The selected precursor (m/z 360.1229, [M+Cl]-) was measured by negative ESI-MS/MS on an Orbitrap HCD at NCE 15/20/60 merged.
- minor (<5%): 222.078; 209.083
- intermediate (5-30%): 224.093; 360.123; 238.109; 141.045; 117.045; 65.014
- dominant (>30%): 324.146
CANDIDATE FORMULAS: C17H27NOS2 (+0.3 ppm), C13H24FNO7 (-0.6 ppm), C17H19N5O2 (-1.2 ppm), C12H22F3N5S (-4.0 ppm); 15 CHNOPSFCl formulas within 5 ppm
FORMULA: C17H19N5O2
GROUPS: alcohol; benzene ring; pyrazole; pyrimidine
SMILES: Cc1nc(NCC2(O)CCOC2)c2cnn(-c3ccccc3)c2n1
